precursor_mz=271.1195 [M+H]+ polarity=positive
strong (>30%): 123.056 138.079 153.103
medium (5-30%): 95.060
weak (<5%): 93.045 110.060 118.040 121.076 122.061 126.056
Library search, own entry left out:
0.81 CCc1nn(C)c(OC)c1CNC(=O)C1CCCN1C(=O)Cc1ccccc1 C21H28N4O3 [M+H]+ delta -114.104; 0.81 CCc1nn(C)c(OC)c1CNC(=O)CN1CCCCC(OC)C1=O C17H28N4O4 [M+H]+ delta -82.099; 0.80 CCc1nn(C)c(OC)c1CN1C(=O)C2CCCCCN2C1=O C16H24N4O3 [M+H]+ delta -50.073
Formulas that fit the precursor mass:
C14H14N4O2 (+2.0 ppm), C10H19FO7 (+2.7 ppm), C14H22OS2 (+3.8 ppm), C11H20F2O3S (+7.8 ppm); 21 CHNOPSFCl formulas within 10 ppm
Q: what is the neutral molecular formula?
C14H14N4O2
Annotate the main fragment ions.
153.103 C8H13N2O+, 138.079 C7H10N2O+, 123.056 C6H7N2O+, 121.076 C7H9N2+, 95.060 C5H7N2+
Give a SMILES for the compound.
CCN(C(=O)c1cc(C#N)c[nH]1)c1ccc(OC)nc1
Instrument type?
Bruker timsTOF Pro 2
Energy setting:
40 eV
Collision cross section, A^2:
168.4
